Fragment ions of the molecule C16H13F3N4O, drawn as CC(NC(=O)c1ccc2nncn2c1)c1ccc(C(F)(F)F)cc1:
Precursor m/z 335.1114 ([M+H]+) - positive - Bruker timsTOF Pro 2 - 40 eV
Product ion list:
# + 0-5%
93.046,108.057,188.069 [C9H9F3N+]
# ++ 5-30%
120.057,146.036 [C7H4N3O+],148.052 [C7H6N3O+],335.113 [C16H14F3N4O+]
# +++ 30-100%
118.041,163.062 [C7H7N4O+]
Collision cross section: 185.5
